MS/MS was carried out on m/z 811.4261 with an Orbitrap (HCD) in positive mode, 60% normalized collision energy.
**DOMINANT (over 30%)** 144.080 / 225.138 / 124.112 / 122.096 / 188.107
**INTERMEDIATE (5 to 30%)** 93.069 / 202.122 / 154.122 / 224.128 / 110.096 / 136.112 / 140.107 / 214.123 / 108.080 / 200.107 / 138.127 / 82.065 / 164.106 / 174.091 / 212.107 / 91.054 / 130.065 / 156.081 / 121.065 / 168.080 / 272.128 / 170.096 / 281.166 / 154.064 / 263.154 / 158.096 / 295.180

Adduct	[M+H]+
Formula	C46H58N4O9
Fragments	225.138 C15H17N2+; 144.080 C10H10N+; 124.112 C8H14N+
Class	Alkaloids and derivatives > Vinca alkaloids
Smiles	CCC1(O)CC2CN(CCc3c([nH]c4ccccc34)C(C(=O)OC)(c3cc4c(cc3OC)N(C)C3C(O)(C(=O)OC)C(OC(C)=O)C5(CC)C=CCN6CCC43C65)C2)C1
Name	vinblastine
